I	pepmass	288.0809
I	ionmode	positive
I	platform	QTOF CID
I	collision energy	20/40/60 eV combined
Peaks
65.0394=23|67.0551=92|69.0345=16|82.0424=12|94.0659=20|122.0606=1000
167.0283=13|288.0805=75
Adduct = [M+H]+
Neutral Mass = 287.0728
Precursor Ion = C14H14N3O2S+
Fragments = 122.0606 C7H8NO+
Formula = C14H13N3O2S
Groups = thiophene, pyrimidine
Smiles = Cc1csc2c(=O)n(Cc3ncc(C4CC4)o3)cnc12
